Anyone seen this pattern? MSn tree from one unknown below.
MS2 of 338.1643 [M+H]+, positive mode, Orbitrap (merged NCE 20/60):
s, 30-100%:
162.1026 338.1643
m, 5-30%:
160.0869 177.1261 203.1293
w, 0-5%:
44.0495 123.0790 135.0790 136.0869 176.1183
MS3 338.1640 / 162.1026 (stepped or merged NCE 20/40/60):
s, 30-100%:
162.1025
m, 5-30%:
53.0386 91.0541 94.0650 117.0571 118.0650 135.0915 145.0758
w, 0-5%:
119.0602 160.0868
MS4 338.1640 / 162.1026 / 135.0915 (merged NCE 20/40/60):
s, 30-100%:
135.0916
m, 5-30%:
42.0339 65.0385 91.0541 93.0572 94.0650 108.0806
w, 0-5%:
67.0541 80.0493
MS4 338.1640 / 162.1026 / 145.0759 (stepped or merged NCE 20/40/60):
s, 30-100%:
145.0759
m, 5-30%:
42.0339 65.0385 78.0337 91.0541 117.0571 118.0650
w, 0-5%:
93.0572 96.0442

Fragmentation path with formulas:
C15H24N5O2S+, minus C6H12N2O2S gives C9H12N3+, minus CHN gives C8H11N2+
C15H24N5O2S+, minus C6H12N2O2S gives C9H12N3+, minus H3N gives C9H9N2+
Formula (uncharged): C15H23N5O2S. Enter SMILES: Cc1cc(N2CC3CN(S(=O)(=O)N4CCCC4)CC3C2)ncn1.
